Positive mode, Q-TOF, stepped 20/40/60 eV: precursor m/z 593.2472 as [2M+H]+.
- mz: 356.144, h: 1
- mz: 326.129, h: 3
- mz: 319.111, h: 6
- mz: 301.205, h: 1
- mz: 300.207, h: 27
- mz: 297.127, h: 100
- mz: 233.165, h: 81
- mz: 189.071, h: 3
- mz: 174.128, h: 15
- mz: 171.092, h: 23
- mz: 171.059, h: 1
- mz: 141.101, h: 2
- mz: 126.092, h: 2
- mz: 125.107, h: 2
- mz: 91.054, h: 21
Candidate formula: C14H20N2O3S. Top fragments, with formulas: 91.054 C7H7+. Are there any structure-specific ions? 91.054 = benzyl/tropylium. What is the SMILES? CC(=O)NC1CCCN(S(=O)(=O)Cc2ccccc2)C1.
